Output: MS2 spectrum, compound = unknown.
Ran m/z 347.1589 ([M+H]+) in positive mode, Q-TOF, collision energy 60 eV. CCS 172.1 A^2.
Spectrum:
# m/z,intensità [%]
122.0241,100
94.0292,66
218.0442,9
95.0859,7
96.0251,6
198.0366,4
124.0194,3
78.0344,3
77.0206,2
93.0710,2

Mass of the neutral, [M+H]+ basis: 347.1589 - 1.0073 = 346.1516 Da
Exam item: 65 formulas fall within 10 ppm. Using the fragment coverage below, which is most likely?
C12H23N6O4P -0.6 ppm, 96%
C16H24F2N2O2S -3.0 ppm, 100%
C16H21F3N2O3 +3.5 ppm, 100%
C14H26N4O2S2 +5.5 ppm, 99%
C11H22N8O3S -5.6 ppm, 99%
While C16H21F3N2O3 and C16H24F2N2O2S explain an equal share of the peaks, the assignment goes to C16H21F3N2O3 (+3.5 ppm, RDBE 6).
Main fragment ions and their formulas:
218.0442 C9H7F3NO2+, loss of C7H15NO
198.0366 C9H6F2NO2+, loss of C7H16FNO
122.0241 C6H4NO2+, loss of C10H18F3NO
95.0859 C7H11+, loss of C9H11F3N2O3
94.0292 C5H4NO+, loss of C11H18F3NO2
Likely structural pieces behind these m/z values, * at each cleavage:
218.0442 *C(=O)c1cccnc1OC(C)C(F)(F)F
122.0241 *Oc1ncccc1C(*)=O
95.0859 *CC1(C*)CCCC1
94.0292 *Oc1ncccc1*
Identified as CC(Oc1ncccc1C(=O)NCC1(CO)CCCC1)C(F)(F)F (molecular formula C16H21F3N2O3).
